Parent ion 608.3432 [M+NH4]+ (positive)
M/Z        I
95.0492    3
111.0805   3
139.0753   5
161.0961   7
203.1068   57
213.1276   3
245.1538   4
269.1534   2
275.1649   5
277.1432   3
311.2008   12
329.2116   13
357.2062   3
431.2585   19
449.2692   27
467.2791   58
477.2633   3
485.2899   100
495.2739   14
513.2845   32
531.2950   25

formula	C32H46O10
class	Triterpenoids
smiles	CC(=O)OC(C)(C)C=CC(=O)C(C)(O)C1C(O)CC2(C)C3CC=C(C(C)(C)C(=O)O)C(CC(=O)O)C3(C)C(=O)CC12C
instrument	Orbitrap ID-X
collision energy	NCE 20%
